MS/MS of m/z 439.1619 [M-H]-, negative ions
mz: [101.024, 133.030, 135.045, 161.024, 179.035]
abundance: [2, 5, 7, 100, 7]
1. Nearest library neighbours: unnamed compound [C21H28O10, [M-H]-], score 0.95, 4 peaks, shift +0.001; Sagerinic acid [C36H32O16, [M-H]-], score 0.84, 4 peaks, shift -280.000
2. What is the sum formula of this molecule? C21H28O10
3. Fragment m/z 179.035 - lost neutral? C12H20O6
4. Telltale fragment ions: 179.035 = caffeate
5. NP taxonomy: Shikimates and Phenylpropanoids / Phenylpropanoids (C6-C3)
6. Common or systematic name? Grandidentoside
7. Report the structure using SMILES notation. O=C(C=Cc1ccc(O)c(O)c1)OC1C(OC2CCCCC2O)OC(CO)C(O)C1O
8. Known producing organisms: Populus grandidentata
9. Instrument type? Orbitrap ID-X
10. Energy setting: NCE 45
